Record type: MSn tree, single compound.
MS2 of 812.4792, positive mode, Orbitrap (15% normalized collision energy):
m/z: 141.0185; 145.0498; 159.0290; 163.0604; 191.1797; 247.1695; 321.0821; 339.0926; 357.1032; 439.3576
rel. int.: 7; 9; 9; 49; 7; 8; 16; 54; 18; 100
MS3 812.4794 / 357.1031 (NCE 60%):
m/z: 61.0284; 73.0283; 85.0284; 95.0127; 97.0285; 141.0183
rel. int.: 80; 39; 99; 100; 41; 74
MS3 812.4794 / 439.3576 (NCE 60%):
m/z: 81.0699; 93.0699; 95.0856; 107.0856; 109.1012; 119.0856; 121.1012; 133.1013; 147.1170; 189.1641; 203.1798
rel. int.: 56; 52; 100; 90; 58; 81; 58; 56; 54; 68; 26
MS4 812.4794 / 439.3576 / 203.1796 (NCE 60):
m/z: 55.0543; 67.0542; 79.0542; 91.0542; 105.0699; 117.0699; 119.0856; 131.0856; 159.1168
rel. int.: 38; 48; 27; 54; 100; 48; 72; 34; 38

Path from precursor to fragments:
C42H70NO14+, minus C30H49NO2 gives C12H21O12+
C42H70NO14+, minus C12H23NO12 gives C30H47O2+, minus C15H24O2 gives C15H23+
Ionization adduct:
[M+NH4]+
Q: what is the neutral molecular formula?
C42H66O14
Natural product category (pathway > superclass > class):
Terpenoids; Triterpenoids
Identified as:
Calenduloside G
Report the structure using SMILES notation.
CC1(C)CCC2(C(=O)O)CCC3(C)C(=CCC4C5(C)CCC(OC6OC(C(=O)O)C(O)C(OC7OC(CO)C(O)C(O)C7O)C6O)C(C)(C)C5CCC43C)C2C1
Most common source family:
Araliaceae
